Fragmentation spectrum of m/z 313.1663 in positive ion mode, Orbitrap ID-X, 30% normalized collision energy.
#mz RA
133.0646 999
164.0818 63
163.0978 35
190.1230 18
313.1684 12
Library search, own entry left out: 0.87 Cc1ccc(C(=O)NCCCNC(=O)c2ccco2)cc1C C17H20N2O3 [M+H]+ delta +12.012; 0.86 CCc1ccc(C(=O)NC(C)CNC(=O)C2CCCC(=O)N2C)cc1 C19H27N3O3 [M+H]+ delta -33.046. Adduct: [M+H]+. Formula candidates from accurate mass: C10H20N10S (-0.9 ppm), C17H20N4O2 (+1.3 ppm), C15H25N2O3P (-4.0 ppm); 15 CHNOPSFCl formulas within 5 ppm. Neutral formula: C17H20N4O2. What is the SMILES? C(=O)(NCCCNC(=O)c1ccc(C)c(C)c1)c1cnccn1.
